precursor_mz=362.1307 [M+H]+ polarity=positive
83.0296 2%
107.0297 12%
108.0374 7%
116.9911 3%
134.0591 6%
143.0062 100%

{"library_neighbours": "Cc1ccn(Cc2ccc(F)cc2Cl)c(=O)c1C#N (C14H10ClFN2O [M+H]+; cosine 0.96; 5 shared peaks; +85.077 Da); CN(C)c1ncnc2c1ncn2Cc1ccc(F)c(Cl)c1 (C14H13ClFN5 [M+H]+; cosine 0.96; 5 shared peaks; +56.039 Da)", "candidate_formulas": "C12H27NO7S2 (+1.5 ppm), C13H17F6N3O2 (+2.6 ppm), C20H21ClFNO2 (-2.9 ppm), C16H17ClFN7 (+4.5 ppm), C9H22F2N7O2PS (-7.5 ppm); 91 CHNOPSFCl formulas within 10 ppm", "formula": "C16H17ClFN7", "precursor_ion": "C16H18ClFN7+", "smiles": "Cn1nnc2c(N3CCN(Cc4ccc(F)cc4Cl)CC3)ncnc21", "instrument": "Bruker timsTOF Pro 2", "collision_energy": "60 eV", "ccs": "185.1"}
